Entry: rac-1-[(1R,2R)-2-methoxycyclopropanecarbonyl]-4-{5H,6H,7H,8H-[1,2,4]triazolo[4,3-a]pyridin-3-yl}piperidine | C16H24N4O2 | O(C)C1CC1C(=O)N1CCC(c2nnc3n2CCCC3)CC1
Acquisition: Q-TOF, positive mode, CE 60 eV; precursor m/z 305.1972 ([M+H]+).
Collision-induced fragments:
dominant: 82.0651 [C5H8N+], 124.0873 [C6H10N3+], 148.0874 [C8H10N3+], 150.1041 [C8H12N3+], 190.1351 [C11H16N3+], 207.1612 [C11H19N4+]
intermediate: 71.0494 [C4H7O+], 80.0495 [C5H6N+], 82.0395 [C3H4N3+], 92.0492 [C6H6N+], 94.0651 [C6H8N+], 122.0720 [C6H8N3+], 122.0968 [C8H12N+], 123.0790, 136.0876 [C7H10N3+], 162.1029 [C9H12N3+], 163.1115, 164.1188 [C9H14N3+], 176.1185 [C10H14N3+], 205.1450 [C11H17N4+]
